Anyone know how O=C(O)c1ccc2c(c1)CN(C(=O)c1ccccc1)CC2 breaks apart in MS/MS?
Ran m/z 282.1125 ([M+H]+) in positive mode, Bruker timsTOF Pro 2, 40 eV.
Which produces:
data:
  - [77.039, 47]
  - [91.055, 2]
  - [105.034, 100]
  - [115.055, 8]
  - [117.070, 6]
  - [142.066, 13]
  - [160.076, 3]
